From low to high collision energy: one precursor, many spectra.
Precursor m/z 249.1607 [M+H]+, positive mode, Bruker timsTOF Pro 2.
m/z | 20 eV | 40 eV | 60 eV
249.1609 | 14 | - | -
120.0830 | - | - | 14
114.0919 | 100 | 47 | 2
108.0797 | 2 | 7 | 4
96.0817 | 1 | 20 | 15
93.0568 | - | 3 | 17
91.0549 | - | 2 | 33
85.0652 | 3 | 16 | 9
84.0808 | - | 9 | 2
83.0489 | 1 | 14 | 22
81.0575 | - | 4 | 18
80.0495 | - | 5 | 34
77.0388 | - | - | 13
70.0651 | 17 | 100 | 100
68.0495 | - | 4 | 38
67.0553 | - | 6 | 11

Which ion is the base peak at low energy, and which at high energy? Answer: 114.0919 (C6H12NO+) and 70.0651 (C4H8N+), respectively.
{"fragments": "120.0830 C8H10N+; 114.0919 C6H12NO+; 96.0817 C6H10N+; 93.0568 C6H7N+; 91.0549 C7H7+; 85.0652 C5H9O+; 83.0489 C5H7O+; 81.0575 C5H7N+", "formula": "C14H20N2O2", "smiles": "c1ccc(NC(=O)CNCC2CCCO2)c(C)c1"}
